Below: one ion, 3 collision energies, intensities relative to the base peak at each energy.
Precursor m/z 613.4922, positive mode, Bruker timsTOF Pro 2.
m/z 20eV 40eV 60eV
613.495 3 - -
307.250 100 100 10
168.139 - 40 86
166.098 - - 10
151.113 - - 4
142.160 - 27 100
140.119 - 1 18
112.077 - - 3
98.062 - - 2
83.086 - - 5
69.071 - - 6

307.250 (C17H31N4O+) rules the low-energy spectrum, and 142.160 (C9H20N+) rules the high-energy one.
1. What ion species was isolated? [2M+H]+
2. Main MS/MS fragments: 307.250 C17H31N4O+, 168.139 C10H18NO+, 142.160 C9H20N+, 140.119 C7H14N3+
3. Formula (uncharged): C17H30N4O
4. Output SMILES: Cc1[nH]ncc1CCCNC(=O)N1CCCC1CC(C)(C)C
